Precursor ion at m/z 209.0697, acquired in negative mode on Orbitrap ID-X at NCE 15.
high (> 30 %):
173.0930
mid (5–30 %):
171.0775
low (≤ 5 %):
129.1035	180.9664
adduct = [M+Cl]-
formula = C7H14N2O3
fragments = 173.0930 C7H13N2O3-
neutral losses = ClH (hydrogen chloride) to 173.0930
class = Carboxylic acids and derivatives / Amino acids, peptides, and analogues
smiles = C(=O)(CN)NC(C(=O)O)C(C)C
name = Glycyl-L-valine
